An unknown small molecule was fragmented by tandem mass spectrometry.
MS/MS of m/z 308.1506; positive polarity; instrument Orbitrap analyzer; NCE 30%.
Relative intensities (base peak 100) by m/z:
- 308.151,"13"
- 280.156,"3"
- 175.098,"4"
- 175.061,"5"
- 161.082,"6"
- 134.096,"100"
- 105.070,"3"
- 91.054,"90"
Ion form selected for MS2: [M+H]+. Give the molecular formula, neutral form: C17H17N5O. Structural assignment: O=C1CN(c2nccn3nccc23)CCN1Cc1ccccc1. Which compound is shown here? 1-benzyl-4-{pyrazolo[1,5-a]pyrazin-4-yl}piperazin-2-one.
